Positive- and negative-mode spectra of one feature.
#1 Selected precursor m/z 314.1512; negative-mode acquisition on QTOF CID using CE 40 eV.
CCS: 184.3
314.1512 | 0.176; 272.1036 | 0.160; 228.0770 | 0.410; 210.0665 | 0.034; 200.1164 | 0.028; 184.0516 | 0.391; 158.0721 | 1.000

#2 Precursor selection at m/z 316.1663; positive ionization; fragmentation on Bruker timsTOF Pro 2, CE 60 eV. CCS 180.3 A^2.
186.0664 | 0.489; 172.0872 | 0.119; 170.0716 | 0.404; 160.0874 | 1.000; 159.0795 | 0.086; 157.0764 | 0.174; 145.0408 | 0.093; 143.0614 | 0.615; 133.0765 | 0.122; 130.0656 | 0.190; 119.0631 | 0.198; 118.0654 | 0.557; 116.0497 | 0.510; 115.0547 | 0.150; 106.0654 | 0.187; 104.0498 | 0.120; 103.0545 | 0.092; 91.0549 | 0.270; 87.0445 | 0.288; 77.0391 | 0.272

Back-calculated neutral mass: 315.1585 from 314.1512 as [M-H]-, 315.1590 from 316.1663 as [M+H]+.
Q: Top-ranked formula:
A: C17H21N3O3
Q: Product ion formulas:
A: from the [M-H]- precursor, 272.1036 C14H14N3O3-; 228.0770 C12H10N3O2-; 210.0665 C12H8N3O-; 184.0516 C10H6N3O-; 158.0721 C9H8N3-
Q: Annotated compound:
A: N-[3-phenyl-1-(propan-2-yl)-1H-pyrazol-5-yl]-1,4-dioxane-2-carboxamide
Q: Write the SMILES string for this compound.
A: CC(C)n1nc(-c2ccccc2)cc1NC(=O)C1COCCO1
